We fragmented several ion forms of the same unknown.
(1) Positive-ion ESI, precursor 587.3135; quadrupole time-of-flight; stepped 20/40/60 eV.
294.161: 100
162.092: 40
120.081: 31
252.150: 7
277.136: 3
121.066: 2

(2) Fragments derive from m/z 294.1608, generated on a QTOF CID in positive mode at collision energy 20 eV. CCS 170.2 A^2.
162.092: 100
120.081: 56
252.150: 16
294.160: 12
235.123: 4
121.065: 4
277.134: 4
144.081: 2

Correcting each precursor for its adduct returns 293.1531 from 587.3135 as [2M+H]+, 293.1535 from 294.1608 as [M+H]+.
FORMULA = C18H19N3O
FRAGMENTS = from the [2M+H]+ precursor, 294.161 C18H20N3O+; 252.150 C16H18N3+; 162.092 C10H12NO+; 120.081 C8H10N+
SMILES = CC(=O)Nc1ccc(CCNCc2cccc(C#N)c2)cc1
